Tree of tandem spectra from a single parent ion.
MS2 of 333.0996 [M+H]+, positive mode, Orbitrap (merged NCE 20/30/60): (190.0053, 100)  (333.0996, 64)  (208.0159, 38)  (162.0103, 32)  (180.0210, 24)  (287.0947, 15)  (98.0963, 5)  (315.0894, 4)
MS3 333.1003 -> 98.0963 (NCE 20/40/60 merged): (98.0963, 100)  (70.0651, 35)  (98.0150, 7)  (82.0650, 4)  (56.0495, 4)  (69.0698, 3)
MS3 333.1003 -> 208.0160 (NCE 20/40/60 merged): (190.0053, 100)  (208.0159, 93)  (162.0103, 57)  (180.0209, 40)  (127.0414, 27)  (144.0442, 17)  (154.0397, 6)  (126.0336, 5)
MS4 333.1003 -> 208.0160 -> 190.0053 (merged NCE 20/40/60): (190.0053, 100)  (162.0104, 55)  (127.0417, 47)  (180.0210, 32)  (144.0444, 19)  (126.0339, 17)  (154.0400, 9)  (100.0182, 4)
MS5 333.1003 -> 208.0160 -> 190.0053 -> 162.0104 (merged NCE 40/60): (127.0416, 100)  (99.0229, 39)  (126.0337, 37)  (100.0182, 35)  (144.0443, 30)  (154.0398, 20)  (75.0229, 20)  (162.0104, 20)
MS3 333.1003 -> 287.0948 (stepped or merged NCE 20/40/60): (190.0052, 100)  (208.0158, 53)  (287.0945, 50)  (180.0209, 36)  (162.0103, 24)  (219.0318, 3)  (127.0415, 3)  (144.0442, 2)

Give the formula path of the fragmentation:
C17H18ClN2O3+ -(C11H6ClNO3)-> C6H12N+
C17H18ClN2O3+ -(CH2O2)-> C16H16ClN2O+
formula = C17H17ClN2O3
smiles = CC1(C(=O)O)CCCN(C(=O)c2ccc(Cl)c3cccnc23)C1
